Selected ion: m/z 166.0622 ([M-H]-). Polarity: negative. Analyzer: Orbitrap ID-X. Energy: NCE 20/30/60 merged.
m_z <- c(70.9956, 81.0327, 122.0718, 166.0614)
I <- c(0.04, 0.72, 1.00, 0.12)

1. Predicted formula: C7H9N3O2
2. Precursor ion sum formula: C7H8N3O2-
3. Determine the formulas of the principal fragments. 122.0718 C6H8N3-, 81.0327 C3H3N3-
4. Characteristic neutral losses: CO2 (carbon dioxide) to 122.0718
5. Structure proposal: O=C(O)C1CCc2nncn2C1
